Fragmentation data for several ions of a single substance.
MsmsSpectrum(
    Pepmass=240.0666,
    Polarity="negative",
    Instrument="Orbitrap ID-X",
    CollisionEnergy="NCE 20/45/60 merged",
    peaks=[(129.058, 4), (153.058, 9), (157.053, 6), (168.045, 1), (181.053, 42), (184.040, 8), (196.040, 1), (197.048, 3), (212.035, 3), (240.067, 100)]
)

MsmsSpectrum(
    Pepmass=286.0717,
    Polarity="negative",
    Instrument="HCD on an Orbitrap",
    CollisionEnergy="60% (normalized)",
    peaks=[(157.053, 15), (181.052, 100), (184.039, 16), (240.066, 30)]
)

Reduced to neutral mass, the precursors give 241.0739 from 240.0666 as [M-H]-, 241.0735 from 286.0717 as [M+HCOO]-.
Which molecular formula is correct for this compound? C14H11NO3
For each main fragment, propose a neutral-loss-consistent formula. from the [M-H]- precursor, 181.053 C12H7NO-; 153.058 C11H7N-
What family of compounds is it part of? Organoheterocyclic compounds / Indoles and derivatives
Which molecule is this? Clausine E
Annotation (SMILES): COC(=O)c1cc(O)c2[nH]c3ccccc3c2c1
Reported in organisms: Clausena excavata, Clausena anisata, Clausena harmandiana and 1 more
